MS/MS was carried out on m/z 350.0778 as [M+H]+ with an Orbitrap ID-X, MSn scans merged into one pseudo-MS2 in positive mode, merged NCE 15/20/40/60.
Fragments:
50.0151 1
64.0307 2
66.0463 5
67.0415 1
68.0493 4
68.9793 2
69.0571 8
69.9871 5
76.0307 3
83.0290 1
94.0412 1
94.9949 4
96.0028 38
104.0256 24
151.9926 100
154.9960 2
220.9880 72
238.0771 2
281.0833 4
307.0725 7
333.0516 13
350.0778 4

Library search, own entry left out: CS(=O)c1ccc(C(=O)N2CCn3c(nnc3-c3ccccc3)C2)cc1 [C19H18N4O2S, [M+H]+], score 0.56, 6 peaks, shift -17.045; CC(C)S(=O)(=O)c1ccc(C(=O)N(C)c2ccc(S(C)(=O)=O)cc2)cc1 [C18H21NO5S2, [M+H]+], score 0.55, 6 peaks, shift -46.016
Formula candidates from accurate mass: C13H14F3N3O3S (-0.8 ppm), C8H15ClF3N7OS (+1.7 ppm), C16H13F2N3O2S (+2.5 ppm), C15H15ClF3NO3 (+3.6 ppm); 51 CHNOPSFCl formulas within 5 ppm
Formula: C13H14F3N3O3S
Main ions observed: 333.0516 C13H12F3N2O3S+; 307.0725 C12H14F3N2O2S+; 281.0833 C12H15N3O3S+; 220.9880 C8H4F3O2S+; 69.0571 C4H7N+
Double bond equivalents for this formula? 7
Translate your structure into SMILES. NC(=O)NC1CCN(C(=O)c2ccccc2[S+]([O-])C(F)(F)F)C1
